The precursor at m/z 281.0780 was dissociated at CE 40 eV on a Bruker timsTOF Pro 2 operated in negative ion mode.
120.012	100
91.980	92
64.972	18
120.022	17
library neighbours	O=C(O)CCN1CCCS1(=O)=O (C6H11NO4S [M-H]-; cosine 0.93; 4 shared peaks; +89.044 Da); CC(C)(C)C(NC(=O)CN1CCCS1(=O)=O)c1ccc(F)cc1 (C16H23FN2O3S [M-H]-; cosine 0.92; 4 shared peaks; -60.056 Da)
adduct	[M-H]-
formula	C10H16F2N2O3S
smiles	CC1C(C(=O)NCCN2CCCS2(=O)=O)C1(F)F
name	N-[2-(1,1-dioxo-1lambda6,2-thiazolidin-2-yl)ethyl]-2,2-difluoro-3-methylcyclopropane-1-carboxamide
